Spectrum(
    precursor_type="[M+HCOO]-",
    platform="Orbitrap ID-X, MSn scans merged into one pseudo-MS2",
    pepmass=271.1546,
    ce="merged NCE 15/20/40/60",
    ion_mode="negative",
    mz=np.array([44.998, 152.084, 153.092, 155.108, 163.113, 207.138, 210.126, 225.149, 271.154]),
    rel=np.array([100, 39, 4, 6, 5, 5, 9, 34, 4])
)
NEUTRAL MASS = 226.1569
FORMULA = C13H22O3
CLASS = Prenol lipids / Sesquiterpenoids
SMILES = CC1=CC(=O)CC(C)(C)C1(O)CCC(C)O
NAME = Dihydrovomifoliol
